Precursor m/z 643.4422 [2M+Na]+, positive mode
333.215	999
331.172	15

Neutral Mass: 310.2256
Formula: C17H30N2O3
Instrument: Bruker timsTOF Pro 2
Collision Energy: 40 eV
Ccs: 242.9
